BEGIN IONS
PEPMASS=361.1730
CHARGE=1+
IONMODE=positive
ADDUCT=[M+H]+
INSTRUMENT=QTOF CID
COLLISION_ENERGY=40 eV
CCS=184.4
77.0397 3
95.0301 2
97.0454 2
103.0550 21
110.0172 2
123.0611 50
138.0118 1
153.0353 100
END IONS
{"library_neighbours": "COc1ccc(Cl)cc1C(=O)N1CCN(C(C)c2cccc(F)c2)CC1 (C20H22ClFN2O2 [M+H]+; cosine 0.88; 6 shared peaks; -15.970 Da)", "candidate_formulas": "C15H20N8O3 (-0.3 ppm), C20H22F2N2O2 (+2.2 ppm), C16H28ClF3O3 (-6.1 ppm), C15H20F4N6 (-7.9 ppm); 69 CHNOPSFCl formulas within 10 ppm", "formula": "C20H22F2N2O2", "precursor_ion": "C20H23F2N2O2+", "fragments": "153.0353 C8H6FO2+", "smiles": "C1CN(C(=O)c2cc(F)ccc2OC)CCN1C(C)c1cccc(F)c1"}
